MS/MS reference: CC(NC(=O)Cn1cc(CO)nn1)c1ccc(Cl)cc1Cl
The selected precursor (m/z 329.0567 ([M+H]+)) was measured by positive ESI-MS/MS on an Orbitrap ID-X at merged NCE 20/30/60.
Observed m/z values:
**dominant (above 30% of base peak)** 137.0163; 172.9923
**intermediate (5-30%)** 68.0494; 83.0603; 102.0473; 111.0553; 129.0459; 138.0243
**minor (below 5%)** 58.0288; 91.0549; 119.0502; 329.0569
